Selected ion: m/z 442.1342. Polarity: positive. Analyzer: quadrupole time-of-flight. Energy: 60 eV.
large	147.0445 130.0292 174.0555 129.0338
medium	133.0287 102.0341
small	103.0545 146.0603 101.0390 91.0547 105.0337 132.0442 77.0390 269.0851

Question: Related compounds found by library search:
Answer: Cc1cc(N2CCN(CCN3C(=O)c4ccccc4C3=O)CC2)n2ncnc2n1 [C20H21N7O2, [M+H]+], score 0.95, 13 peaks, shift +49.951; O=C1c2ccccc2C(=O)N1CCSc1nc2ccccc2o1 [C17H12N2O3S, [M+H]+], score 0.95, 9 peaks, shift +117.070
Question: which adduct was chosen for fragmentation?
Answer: [M+H]+
Question: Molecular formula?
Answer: C24H19N5O2S
Question: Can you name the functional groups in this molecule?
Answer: imide, thioether, benzene ring, pyridine
Question: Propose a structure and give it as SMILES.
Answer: Cc1ccccc1-n1c(SCCN2C(=O)c3ccccc3C2=O)nnc1-c1cccnc1
